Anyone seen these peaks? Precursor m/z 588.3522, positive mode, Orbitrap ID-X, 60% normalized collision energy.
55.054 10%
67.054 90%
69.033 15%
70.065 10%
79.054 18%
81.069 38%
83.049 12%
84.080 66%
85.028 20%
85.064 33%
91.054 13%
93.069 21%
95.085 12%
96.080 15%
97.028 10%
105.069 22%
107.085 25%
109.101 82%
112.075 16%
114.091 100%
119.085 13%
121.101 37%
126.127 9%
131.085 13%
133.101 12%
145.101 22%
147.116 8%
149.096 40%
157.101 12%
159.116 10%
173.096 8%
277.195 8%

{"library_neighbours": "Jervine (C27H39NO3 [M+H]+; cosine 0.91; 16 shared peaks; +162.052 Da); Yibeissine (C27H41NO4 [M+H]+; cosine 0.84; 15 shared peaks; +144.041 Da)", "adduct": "[M+H]+", "neutral_mass": "587.3458", "formula": "C33H49NO8", "rdbe": "10", "class": "Steroids and steroid derivatives", "groups": "ketone, alcohol, secondary amine, glycoside, piperidine", "name": "Pseudojervine", "smiles": "CC1=C2C(=O)C3C(CC=C4CC(OC5OC(CO)C(O)C(O)C5O)CCC43C)C2CCC12OC1CC(C)CNC1C2C", "reported_from": "Veratrum album, Veratrum viride, Veratrum dahuricum and others"}
